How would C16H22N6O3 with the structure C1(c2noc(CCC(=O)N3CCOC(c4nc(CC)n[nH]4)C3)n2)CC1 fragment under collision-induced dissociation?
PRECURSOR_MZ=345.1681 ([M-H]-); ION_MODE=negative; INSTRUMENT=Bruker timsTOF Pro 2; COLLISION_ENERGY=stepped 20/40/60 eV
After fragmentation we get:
95.050: 2.8
109.065: 7.5
110.072: 6.7
122.073: 8.8
135.068: 5.9
136.075: 8.7
151.099: 13.7
181.109: 100.0
345.169: 19.2
CCS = 188.3
